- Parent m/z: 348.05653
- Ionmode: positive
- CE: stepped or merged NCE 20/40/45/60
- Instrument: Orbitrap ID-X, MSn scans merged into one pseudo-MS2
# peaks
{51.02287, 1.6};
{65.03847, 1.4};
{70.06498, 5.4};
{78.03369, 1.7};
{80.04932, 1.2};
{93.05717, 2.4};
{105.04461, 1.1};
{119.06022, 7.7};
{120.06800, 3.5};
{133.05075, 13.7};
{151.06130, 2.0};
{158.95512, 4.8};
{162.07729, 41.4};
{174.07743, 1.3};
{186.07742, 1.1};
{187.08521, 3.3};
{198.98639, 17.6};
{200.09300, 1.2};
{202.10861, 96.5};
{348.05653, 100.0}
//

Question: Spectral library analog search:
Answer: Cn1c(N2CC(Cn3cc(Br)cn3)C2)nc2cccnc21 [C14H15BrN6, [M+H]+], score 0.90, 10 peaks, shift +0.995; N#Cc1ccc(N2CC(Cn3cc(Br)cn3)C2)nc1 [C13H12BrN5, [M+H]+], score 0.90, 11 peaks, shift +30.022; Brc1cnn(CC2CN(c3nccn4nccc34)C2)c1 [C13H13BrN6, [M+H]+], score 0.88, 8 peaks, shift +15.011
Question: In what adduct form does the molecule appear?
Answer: [M+H]+
Question: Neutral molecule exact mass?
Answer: 347.0494
Question: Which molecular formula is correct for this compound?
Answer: C13H14BrN7
Question: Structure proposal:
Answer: Cn1ncc2c(N3CC(Cn4cc(Br)cn4)C3)ncnc21
